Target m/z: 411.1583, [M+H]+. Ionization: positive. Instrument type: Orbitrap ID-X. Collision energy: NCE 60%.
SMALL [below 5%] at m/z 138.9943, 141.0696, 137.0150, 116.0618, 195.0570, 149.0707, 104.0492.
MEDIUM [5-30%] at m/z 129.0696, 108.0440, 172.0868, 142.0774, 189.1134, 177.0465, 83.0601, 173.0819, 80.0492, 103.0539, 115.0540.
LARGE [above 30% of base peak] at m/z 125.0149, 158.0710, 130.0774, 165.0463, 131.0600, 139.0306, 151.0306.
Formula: C22H23ClN4O2
Groups: amide, benzene ring, pyridine, imidazole, aryl chloride
Smiles: Cc1nccn1-c1ncccc1CNC(=O)C1(c2ccccc2Cl)CCOCC1
